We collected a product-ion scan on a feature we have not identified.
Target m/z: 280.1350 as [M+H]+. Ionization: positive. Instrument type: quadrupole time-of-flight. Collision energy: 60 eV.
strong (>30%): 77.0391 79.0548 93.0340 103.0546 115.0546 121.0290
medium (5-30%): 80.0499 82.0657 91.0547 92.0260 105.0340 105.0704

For [M+H]+ the neutral molecule weighs 280.1350 - 1.0073 = 279.1277.
formula_candidates=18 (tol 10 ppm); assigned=C15H18FNO3; error=+2.3 ppm; rdbe=7
Interpreting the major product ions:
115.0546 C9H7+, loss of C6H12FNO3
103.0546 C8H7+, loss of C7H12FNO3
93.0340 C6H5O+, loss of C9H14FNO2
79.0548 C6H7+, loss of C9H12FNO3
77.0391 C6H5+, loss of C9H14FNO3; phenyl
Pretty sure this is C=CCOc1ccccc1C(=O)N1CCC(F)(CO)C1 - formula checks out as C15H18FNO3.
Note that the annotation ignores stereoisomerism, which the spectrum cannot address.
